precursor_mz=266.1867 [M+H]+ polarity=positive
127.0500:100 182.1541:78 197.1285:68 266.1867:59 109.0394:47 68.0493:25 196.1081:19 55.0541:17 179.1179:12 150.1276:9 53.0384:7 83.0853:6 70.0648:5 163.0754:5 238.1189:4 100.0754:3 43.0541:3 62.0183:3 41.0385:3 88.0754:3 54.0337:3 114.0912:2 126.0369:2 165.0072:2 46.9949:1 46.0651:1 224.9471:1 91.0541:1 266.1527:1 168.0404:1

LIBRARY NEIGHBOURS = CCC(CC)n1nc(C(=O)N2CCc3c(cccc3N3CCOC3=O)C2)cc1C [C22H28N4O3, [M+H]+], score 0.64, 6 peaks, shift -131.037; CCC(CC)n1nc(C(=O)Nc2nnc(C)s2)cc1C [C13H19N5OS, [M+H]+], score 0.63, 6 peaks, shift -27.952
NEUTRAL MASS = 265.1790
CANDIDATE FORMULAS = C14H23N3O2 (+1.5 ppm), C11H24FN3O3 (-2.8 ppm), C9H24ClN7 (+4.7 ppm); 5 CHNOPSFCl formulas within 5 ppm
FORMULA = C14H23N3O2
FRAGMENTS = 196.1081 C9H14N3O2+; 109.0394 C5H5N2O+; 68.0493 C4H6N+
RDBE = 5
SMILES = CCC(CC)n1nc(C(=O)N2CC(C)(O)C2)cc1C
INSTRUMENT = Orbitrap ID-X
COLLISION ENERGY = stepped or merged NCE 20/30/60
